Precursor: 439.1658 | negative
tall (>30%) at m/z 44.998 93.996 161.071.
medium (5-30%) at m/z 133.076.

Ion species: [M+HCOO]-. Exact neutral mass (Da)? 394.1675. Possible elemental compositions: C18H26N4O4S (+0.3 ppm), C16H20F2N8O2 (-0.3 ppm), C11H20F6N8O (+3.0 ppm); 56 CHNOPSFCl formulas within 5 ppm. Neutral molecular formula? C18H26N4O4S. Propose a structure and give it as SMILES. Cc1nn(CCNC(=O)C2CCN(S(C)(=O)=O)CC2)c(C)c1-c1ccco1. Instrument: Orbitrap ID-X. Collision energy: 60% (normalized).
